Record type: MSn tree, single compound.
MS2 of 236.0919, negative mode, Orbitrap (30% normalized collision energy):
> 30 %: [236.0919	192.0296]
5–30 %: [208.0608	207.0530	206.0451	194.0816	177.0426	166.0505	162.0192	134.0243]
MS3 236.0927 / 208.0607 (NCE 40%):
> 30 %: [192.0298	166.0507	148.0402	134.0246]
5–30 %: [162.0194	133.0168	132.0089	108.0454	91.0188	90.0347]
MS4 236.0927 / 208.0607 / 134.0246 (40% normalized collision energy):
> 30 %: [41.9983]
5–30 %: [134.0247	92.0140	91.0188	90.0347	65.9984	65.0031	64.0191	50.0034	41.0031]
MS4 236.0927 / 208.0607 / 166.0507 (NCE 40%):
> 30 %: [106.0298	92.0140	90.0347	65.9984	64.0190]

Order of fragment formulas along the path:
C12H14NO4-, minus C2H4 gives C10H10NO4-, minus C3H6O2 gives C7H4NO2-
C12H14NO4-, minus C2H4 gives C10H10NO4-, minus C2H2O gives C8H8NO3-
Question: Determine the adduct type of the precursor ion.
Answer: [M-H]-
Question: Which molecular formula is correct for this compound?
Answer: C12H15NO4
Question: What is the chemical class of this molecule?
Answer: Benzenoids > Benzene and substituted derivatives > Benzoic acids and derivatives
Question: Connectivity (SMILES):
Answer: c1cc(C(=O)OC)c(OCC)cc1NC(C)=O
Question: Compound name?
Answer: Ethopabate
